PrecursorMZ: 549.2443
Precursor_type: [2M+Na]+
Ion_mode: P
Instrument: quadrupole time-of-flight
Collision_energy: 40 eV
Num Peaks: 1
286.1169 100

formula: C13H17N3O3
smiles: CCOC(=O)c1cn(C)nc1NC(=O)C1CC=CC1
